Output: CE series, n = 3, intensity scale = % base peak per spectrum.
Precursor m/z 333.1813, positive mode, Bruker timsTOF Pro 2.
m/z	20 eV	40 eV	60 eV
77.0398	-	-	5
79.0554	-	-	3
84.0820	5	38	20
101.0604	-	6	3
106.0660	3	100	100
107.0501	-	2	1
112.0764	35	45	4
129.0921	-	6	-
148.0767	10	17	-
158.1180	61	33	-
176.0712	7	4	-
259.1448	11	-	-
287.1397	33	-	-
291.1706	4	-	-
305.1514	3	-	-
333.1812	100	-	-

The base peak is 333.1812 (C18H25N2O4+) when the collision energy is low and 106.0660 (C7H8N+) when it is high.
Adduct: [M+H]+
Fragments: 287.1397 C16H19N2O3+; 259.1448 C15H19N2O2+; 158.1180 C8H16NO2+; 148.0767 C9H10NO+; 112.0764 C6H10NO+; 106.0660 C7H8N+; 84.0820 C5H10N+
Formula: C18H24N2O4
Smiles: N1(C(=O)Cc2ccc(NC(C)=O)cc2)CCCC(C(=O)OCC)C1
Name: ethyl 1-[2-(4-acetamidophenyl)acetyl]piperidine-3-carboxylate
